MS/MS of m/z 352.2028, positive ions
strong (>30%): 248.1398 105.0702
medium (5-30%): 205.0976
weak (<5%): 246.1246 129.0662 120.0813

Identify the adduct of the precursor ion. [M+H]+. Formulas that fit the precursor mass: C21H25N3O2 (+2.4 ppm), C11H23F2N9O2 (+3.5 ppm), C13H29N5O4S (+4.3 ppm), C16H25F4N3O (+6.1 ppm), C14H30FN5S2 (+8.1 ppm); 31 CHNOPSFCl formulas within 10 ppm. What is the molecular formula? C21H25N3O2. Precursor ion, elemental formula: C21H26N3O2+. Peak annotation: 248.1398 C13H18N3O2+; 205.0976 C11H13N2O2+; 105.0702 C8H9+. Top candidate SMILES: c1cccc(N2CCN(C(=O)C(=O)N(C)C(C)c3ccccc3)CC2)c1. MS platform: Bruker timsTOF Pro 2. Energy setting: 20 eV. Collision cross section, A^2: 184.9.
